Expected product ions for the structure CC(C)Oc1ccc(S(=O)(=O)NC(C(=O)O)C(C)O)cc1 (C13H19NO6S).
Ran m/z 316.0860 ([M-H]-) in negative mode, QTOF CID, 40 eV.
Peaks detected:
63.963 6 O2S-
72.009 3 C2H2NO2-
92.027 33 C6H4O-
93.036 3 C6H5O-
108.022 50
135.082 75 C9H11O-
155.989 73 C6H4O3S-
170.999 3 C6H5NO3S-
199.044 100 C9H11O3S-
214.054 3 C9H12NO3S-
CCS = 172.6
